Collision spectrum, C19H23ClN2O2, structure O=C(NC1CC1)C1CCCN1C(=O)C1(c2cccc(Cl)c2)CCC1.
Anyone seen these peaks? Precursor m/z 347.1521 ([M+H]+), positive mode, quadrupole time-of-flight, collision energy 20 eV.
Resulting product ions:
262.100  1.00 | 165.047  0.46 | 290.095  0.31
Collision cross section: 183.6
